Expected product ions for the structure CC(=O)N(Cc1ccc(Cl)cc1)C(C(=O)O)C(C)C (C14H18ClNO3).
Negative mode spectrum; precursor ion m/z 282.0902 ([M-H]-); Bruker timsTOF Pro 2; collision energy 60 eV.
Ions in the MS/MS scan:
[(83.0504, 1000);(99.0813, 201);(111.0001, 110);(125.0149, 96);(125.0250, 22);(146.0615, 21)]
